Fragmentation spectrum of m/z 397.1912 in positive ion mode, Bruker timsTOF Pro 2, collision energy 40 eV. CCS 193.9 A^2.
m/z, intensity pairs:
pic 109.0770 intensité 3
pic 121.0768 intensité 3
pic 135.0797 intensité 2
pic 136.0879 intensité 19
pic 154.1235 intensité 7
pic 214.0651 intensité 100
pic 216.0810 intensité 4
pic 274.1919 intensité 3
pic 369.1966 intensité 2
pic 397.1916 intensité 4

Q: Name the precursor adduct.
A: [M+H]+
Q: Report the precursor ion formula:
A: C18H29N4O4S+
Q: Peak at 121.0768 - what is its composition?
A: C7H9N2+
Q: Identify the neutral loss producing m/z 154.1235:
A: C9H13N3O3S
Q: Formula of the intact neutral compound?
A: C18H28N4O4S
Q: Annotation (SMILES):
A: Cn1ncc2c1CCN(S(C)(=O)=O)C2C(=O)N1CCOCC2(CCCC2)C1
